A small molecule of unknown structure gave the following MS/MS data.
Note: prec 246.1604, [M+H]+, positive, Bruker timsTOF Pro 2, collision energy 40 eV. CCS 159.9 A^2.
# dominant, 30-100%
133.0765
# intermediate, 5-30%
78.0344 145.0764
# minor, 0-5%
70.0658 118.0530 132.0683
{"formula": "C14H19N3O", "name": "N-({2-methylimidazo[1,2-a]pyridin-3-yl}methyl)oxan-4-amine", "smiles": "Cc1nc2ccccn2c1CNC1CCOCC1"}
